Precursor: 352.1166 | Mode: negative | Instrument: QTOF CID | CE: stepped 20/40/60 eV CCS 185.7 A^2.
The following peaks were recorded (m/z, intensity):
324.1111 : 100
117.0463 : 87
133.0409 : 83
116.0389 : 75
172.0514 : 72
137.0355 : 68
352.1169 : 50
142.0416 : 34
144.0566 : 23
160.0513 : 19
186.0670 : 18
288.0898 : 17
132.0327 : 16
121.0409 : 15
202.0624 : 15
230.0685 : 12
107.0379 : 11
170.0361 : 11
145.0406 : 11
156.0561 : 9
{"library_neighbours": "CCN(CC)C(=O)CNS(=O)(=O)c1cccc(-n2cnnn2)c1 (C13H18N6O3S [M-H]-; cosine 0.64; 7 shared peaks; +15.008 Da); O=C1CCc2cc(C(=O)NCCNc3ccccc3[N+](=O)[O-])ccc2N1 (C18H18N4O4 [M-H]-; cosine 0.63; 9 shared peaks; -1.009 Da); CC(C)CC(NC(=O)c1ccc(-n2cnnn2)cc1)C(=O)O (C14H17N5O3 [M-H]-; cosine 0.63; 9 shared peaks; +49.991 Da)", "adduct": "[M-H]-", "formula": "C16H15N7O3", "precursor_ion": "C16H14N7O3-", "fragments": "172.0514 C9H6N3O-, 137.0355 C6H5N2O2-, 133.0409 C7H5N2O-, 117.0463 C7H5N2-, 116.0389 C7H4N2-", "smiles": "O=C(NCCNc1ccccc1[N+](=O)[O-])c1cccc(-n2cnnn2)c1"}
